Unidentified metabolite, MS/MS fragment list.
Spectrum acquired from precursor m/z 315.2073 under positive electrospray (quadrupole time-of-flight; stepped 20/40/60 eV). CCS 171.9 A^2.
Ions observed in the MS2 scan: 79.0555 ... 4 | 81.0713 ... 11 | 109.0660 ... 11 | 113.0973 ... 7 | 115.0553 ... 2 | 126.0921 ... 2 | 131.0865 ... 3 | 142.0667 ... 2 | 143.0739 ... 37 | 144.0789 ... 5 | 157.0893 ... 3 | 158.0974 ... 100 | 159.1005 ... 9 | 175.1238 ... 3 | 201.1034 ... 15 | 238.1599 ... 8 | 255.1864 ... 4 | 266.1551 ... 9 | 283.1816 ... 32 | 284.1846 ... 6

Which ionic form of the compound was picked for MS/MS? [M+H]+
Chemical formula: C19H26N2O2
Resolved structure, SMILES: C1CCC(OC)(C(=O)NCCc2c[nH]c3c(C)cccc23)CC1
